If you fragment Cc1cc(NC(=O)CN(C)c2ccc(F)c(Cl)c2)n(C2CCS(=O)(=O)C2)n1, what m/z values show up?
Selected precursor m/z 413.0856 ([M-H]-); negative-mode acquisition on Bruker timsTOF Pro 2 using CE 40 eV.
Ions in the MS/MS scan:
182.9894 100
295.0766 93 C13H13ClFN4O-
96.0564 47 C4H6N3-
122.0357 35 C5H4N3O-
198.0129 25 C9H6ClFNO-
244.0770 12
280.0529 6
CCS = 193.6
